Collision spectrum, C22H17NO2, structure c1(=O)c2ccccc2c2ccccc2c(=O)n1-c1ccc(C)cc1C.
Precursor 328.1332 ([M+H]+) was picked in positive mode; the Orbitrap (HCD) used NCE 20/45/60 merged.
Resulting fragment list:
m/z: 328.133,310.123,295.101,284.144,282.128,268.113,267.105,209.060,196.076,181.065,178.066,165.070,153.070,120.081,105.070,103.054,95.049,79.054
RelativeIntensity: 999,122,73,277,82,68,100,92,127,250,72,145,130,63,200,92,51,176
